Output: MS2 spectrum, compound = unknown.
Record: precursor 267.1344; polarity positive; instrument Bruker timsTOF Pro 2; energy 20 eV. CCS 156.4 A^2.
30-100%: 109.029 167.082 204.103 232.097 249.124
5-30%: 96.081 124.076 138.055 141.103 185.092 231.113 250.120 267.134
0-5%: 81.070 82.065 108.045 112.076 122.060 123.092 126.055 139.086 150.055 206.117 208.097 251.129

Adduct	[M+H]+
Formula	C13H18N2O4
Groups	amide, alcohol, piperidine, furan
Smiles	Cc1ccc(C(=O)N2CCCC(O)(CC(N)=O)C2)o1
